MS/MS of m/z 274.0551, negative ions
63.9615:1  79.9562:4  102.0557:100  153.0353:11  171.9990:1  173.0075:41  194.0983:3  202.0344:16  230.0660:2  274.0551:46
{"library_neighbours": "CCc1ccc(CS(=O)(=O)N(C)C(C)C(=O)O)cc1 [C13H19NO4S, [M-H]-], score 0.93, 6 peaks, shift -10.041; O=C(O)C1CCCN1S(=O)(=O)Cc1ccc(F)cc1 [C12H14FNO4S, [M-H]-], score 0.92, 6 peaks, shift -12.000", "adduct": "[M-H]-", "formula": "C11H14FNO4S", "smiles": "O=S(=O)(Cc1ccc(F)cc1)N(C)C(C)C(=O)O", "name": "2-[N-methyl(4-fluorophenyl)methanesulfonamido]propanoic acid", "instrument": "Bruker timsTOF Pro 2", "collision_energy": "20 eV", "ccs": "164.8"}
